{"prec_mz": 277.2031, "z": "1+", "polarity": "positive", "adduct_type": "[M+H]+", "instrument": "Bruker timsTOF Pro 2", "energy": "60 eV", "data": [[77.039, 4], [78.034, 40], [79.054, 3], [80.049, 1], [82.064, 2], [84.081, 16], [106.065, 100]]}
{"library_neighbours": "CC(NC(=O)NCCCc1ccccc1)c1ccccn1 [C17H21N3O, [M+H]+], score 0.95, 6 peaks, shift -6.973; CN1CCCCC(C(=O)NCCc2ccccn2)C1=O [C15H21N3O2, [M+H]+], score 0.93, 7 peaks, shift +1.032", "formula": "C15H24N4O", "fragments": "106.065 C7H8N+, 84.081 C5H10N+, 78.034 C5H4N+, 77.039 C6H5+", "groups": "tertiary amine; urea; pyridine; piperidine", "smiles": "O=C(NC(C)c1ccccn1)N1CCCC(N(C)C)C1"}
